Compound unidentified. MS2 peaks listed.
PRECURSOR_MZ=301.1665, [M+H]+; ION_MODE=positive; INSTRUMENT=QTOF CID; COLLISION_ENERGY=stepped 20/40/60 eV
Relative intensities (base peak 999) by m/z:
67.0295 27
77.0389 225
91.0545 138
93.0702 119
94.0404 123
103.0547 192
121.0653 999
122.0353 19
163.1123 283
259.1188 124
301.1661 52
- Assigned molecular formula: C16H20N4O2
- Putative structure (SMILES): CC(C)Oc1ccc(CCNC(=O)c2nccnc2N)cc1
